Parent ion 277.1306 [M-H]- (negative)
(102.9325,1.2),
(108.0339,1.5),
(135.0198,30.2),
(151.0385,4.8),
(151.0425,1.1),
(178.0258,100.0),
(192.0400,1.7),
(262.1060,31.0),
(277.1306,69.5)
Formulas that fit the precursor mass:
C13H18N4O3 (-0.1 ppm), C13H23FO3S (+9.6 ppm), C13H18F4N2 (-9.8 ppm); 15 CHNOPSFCl formulas within 10 ppm
What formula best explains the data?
C13H18N4O3
Main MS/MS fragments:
262.1060 C12H14N4O3-; 178.0258 C7H4N3O3-; 135.0198 C6H3N2O2-
Putative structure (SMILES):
COc1ncc(NC(=O)C2CCNCC2)cc1C(N)=O
Which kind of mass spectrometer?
Bruker timsTOF Pro 2
Energy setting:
stepped 20/40/60 eV
Collision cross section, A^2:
171.8
